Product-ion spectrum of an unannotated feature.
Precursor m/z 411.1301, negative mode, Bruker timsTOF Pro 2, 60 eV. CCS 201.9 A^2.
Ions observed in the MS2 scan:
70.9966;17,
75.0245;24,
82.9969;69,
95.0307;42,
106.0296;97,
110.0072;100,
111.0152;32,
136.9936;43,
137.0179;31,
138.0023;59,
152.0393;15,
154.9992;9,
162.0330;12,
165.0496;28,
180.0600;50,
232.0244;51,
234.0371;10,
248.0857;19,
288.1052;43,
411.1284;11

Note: [M-H]- assumed; M = 411.1301 + 1.0073 = 412.1374 Da.
Formula: C21H21FN4O2S, +1.1 ppm, RDBE 13 (one of 188 candidates at 10 ppm).
Product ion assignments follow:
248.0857 C12H14N3OS-, loss of C9H6FNO
232.0244 C12H7FNOS-, loss of C9H13N3O
165.0496 C8H9N2S-, loss of C13H11FN2O2
138.0023 C6H4NOS-, loss of C15H16FN3O
137.0179 C6H5N2S-, loss of C15H15FN2O2
110.0072 C5H4NS-, loss of C16H16FN3O2
95.0307 C6H4F-, loss of C15H16N4O2S
75.0245 C6H3-, loss of C15H17FN4O2S
Putative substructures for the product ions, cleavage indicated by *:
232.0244 *c1sc(NC(=O)c2cccc(F)c2)cc1C
110.0072 *Nc1cc(C)c(*)s1
95.0307 *c1cccc(F)c1
75.0245 *c1cccc(*)c1
The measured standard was 3-fluoro-N-{4-methyl-5-[3-(1-methyl-1H-imidazol-2-yl)pyrrolidine-1-carbonyl]thiophen-2-yl}benzamide (C21H21FN4O2S), SMILES Cc1cc(NC(=O)c2cccc(F)c2)sc1C(=O)N1CCC(c2nccn2C)C1.
